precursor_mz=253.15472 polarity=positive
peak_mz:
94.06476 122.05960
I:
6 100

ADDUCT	[M+H]+
FORMULA	C13H20N2O3
FRAGMENTS	122.05960 C7H8NO+; 94.06476 C6H8N+
SMILES	OCC1CN(Cc2cnc(C3CC3)o2)CCC1O
INSTRUMENT	Orbitrap ID-X
COLLISION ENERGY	30% (normalized)
